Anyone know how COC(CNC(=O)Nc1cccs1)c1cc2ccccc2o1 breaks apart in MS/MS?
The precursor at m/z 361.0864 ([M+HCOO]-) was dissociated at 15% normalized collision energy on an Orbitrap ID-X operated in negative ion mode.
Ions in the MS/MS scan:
315.0800 100 C16H15N2O3S-
141.0121 21 C5H5N2OS-
41.9980 13 CNO-
98.0065 5 C4H4NS-
44.9977 4
158.0605 4 C10H8NO-
